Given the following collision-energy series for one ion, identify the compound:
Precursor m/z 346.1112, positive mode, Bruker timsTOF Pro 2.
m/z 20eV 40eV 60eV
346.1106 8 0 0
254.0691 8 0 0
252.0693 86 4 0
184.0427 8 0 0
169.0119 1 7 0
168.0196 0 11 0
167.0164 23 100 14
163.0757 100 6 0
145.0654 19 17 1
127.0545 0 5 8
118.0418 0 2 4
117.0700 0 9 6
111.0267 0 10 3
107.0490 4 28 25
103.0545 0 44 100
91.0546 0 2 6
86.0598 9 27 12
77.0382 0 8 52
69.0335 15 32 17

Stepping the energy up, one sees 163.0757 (C10H11O2+) lose its lead to 103.0545 (C8H7+).
- What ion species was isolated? [M+H]+
- Product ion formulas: 252.0693 C12H14NO3S+, 167.0164 C8H7O2S+, 163.0757 C10H11O2+, 145.0654 C10H9O+, 111.0267 C6H7S+, 107.0490 C7H7O+, 103.0545 C8H7+, 86.0598 C4H8NO+
- So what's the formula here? C18H19NO4S
- Identified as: N-(1,1-dioxo-2,3-dihydro-1lambda6-benzothiophen-3-yl)-4-phenoxybutanamide
- Resolved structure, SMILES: c1ccccc1OCCCC(=O)NC1CS(=O)(=O)c2ccccc21
